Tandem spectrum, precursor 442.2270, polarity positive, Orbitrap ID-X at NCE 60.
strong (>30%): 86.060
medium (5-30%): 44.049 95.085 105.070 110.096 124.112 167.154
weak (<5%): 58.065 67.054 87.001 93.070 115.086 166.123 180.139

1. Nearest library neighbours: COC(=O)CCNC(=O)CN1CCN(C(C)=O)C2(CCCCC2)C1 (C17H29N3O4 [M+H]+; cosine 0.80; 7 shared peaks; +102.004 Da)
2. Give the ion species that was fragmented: [M+H]+
3. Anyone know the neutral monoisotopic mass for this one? 441.2198
4. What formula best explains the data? C23H31N5O2S
5. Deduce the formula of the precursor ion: C23H32N5O2S+
6. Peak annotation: 167.154 C10H19N2+, 166.123 C10H16NO+, 124.112 C8H14N+, 110.096 C7H12N+, 105.070 C8H9+, 95.085 C7H11+, 86.060 C4H8NO+, 44.049 C2H6N+
7. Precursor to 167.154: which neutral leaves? C13H13N3O2S
8. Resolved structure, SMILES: CC(=O)N1CCN(Cc2nnc(C(=O)NCc3ccc(C)cc3)s2)CC12CCCCC2
